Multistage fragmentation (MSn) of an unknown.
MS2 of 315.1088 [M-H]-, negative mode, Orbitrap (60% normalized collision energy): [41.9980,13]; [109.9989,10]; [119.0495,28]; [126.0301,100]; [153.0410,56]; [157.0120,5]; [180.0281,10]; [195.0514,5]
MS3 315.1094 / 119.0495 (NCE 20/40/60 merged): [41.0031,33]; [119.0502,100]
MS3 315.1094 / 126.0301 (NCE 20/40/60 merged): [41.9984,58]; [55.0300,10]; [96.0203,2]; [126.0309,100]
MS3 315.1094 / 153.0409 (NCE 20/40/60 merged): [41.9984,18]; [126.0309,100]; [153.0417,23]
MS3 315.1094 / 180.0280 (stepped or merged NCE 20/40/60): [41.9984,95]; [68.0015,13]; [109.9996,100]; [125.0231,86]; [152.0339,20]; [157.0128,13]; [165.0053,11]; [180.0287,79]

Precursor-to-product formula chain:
C15H15N4O4-, minus C7H8N4O3 gives C8H7O-
C15H15N4O4-, minus C11H11NO2 gives C4H4N3O2-
C15H15N4O4-, minus C10H10O2 gives C5H5N4O2-
C15H15N4O4-, minus C9H11O gives C6H4N4O3-
What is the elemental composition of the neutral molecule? C15H16N4O4
Elucidated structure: COc1nc(CNC(=O)c2ccc(C(C)=O)cc2)nc(OC)n1
